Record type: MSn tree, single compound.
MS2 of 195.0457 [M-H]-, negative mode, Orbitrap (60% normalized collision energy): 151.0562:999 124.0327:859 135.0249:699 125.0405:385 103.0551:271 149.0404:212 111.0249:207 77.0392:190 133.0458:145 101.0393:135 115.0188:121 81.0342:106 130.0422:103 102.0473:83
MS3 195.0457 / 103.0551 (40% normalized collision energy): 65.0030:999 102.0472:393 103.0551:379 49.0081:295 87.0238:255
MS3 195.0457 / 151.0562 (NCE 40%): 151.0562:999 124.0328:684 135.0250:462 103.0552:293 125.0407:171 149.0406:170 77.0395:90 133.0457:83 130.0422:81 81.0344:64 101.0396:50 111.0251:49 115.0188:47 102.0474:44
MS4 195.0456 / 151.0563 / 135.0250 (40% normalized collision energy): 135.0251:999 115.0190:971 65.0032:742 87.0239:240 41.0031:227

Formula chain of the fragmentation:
C10H8FO3-, minus C2HFO3 gives C8H7-
C10H8FO3-, minus CO2 gives C9H8FO-, minus CH4 gives C8H4FO-
{"formula": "C10H9FO3", "smiles": "C1Cc2cc(F)ccc2OC1C(=O)O"}
